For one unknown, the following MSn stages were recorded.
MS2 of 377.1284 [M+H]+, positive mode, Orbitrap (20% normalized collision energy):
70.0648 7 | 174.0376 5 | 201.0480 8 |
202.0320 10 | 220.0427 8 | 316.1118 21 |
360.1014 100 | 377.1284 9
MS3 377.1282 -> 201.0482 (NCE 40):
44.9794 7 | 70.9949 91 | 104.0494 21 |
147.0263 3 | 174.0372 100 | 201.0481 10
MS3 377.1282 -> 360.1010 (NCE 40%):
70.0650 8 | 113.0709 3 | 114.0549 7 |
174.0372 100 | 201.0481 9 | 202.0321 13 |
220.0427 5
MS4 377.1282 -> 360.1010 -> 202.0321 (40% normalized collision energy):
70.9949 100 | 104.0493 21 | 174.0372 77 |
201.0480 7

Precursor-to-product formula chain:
C17H21N4O4S+ -(C6H12N2O4)-> C11H9N2S+
C17H21N4O4S+ -(H3N)-> C17H18N3O4S+ -(C6H10N2O3)-> C11H8NOS+
{"formula": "C17H20N4O4S", "smiles": "NC(=O)NCCCC(NC(=O)Cc1csc(-c2ccccc2)n1)C(=O)O"}
